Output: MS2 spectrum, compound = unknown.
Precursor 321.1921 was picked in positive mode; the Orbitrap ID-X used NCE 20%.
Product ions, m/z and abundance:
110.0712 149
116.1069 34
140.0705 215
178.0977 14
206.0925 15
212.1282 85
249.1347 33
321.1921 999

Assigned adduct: [M+H]+. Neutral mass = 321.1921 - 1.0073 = 320.1848 Da.
Considering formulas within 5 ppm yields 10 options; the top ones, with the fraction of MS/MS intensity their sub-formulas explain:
C16H24N4O3 -0.1 ppm, 100%
C9H24N10OS -2.2 ppm, 58%
C10H25N8O2P +3.2 ppm, 79%
C13H25FN4O4 -3.6 ppm, 88%
C9H21FN10O2 +4.8 ppm, 82%
Preferred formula C16H24N4O3 -- -0.1 ppm, RDBE 7, strongest fragment support.
Annotated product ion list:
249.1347 C12H17N4O2+, loss of C4H8O
212.1282 C11H18NO3+, loss of C5H7N3
140.0705 C7H10NO2+, loss of C9H15N3O
116.1069 C6H14NO+, loss of C10H11N3O2
110.0712 C5H8N3+, loss of C11H17NO3
Rough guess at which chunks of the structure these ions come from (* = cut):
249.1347 *CCN(*)C(=O)C1CCC(=O)N(c2cnn(C)c2)C1
212.1282 *C(=O)CCC(*)C(=O)N1CCOCC1(C)C
140.0705 *C(=O)N1CCOCC1(C)C
116.1069 *N1CCOCC1(C)C
Compound: Cn1cc(N2CC(C(=O)N3CCOCC3(C)C)CCC2=O)cn1; Formula: C16H24N4O3
